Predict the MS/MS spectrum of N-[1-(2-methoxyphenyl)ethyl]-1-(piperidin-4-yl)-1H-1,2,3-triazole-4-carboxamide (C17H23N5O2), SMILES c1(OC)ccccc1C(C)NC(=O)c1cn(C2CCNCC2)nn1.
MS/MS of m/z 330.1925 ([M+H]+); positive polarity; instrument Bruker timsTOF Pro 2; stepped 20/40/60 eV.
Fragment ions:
77.0388 (96, C6H5+), 79.0545 (98, C6H7+), 84.0814 (86, C5H10N+), 103.0552 (106, C8H7+), 105.0707 (338, C8H9+), 120.0578 (39), 135.0813 (999, C9H11O+), 196.1199 (65, C8H14N5O+)
Collision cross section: 184.6
